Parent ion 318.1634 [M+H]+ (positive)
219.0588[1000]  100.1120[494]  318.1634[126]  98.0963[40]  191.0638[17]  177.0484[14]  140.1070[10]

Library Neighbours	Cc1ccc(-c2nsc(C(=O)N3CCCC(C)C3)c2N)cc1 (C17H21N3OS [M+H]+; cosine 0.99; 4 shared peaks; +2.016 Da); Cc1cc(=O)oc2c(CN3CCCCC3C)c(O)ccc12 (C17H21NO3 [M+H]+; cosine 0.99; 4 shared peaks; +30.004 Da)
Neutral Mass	317.1562
Formula	C17H23N3OS
Fragments	219.0588 C11H11N2OS+, 100.1120 C6H14N+, 98.0963 C6H12N+
Smiles	C1CCCCCN1C(=O)CSc1nc2cc(C)c(C)cc2[nH]1
Instrument	Orbitrap ID-X
Collision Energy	NCE 30
